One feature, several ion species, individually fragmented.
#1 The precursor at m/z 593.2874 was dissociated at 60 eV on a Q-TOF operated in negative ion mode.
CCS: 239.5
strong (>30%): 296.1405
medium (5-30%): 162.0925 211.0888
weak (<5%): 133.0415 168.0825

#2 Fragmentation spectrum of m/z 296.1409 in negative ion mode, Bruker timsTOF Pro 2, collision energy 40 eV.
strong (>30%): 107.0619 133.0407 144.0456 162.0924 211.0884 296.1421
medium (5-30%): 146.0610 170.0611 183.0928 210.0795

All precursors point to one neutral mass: 297.1473 from 593.2874 as [2M-H]-; 297.1482 from 296.1409 as [M-H]-.
formula	C17H19N3O2
fragments	from the [2M-H]- precursor, 296.1405 C17H18N3O2-, 211.0888 C13H11N2O-, 162.0925 C10H12NO-
smiles	CCCNC(=O)c1cccc(C(=O)Nc2ccnc(C)c2)c1
name	N1-(2-methylpyridin-4-yl)-N3-propylbenzene-1,3-dicarboxamide
